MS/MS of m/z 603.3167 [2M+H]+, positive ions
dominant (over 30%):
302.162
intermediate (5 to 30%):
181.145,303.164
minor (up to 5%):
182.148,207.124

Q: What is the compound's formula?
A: C15H19N5O2
Q: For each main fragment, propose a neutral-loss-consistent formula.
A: 302.162 C15H20N5O2+, 207.124 C10H15N4O+, 181.145 C9H17N4+
Q: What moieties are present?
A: amide; pyridine; piperidine
Q: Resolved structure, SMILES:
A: CCn1cnnc1C1CCN(C(=O)c2ccc(O)nc2)CC1
Q: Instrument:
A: Bruker timsTOF Pro 2
Q: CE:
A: 40 eV
Q: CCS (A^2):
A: 234.8
